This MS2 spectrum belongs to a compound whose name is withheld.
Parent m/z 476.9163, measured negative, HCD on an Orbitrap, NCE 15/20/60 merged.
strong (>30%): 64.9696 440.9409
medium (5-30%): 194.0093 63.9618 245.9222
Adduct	[M+Cl]-
Neutral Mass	441.9479
Fragments	440.9409 C16H14BrN2O2S3-; 245.9222 C7H5BrNO2S-; 63.9618 O2S-
Formula	C16H15BrN2O2S3
Rdbe	10
Smiles	Cc1nc(-c2cc(S(=O)(=O)NCc3ccc(Br)cc3)c(C)s2)cs1
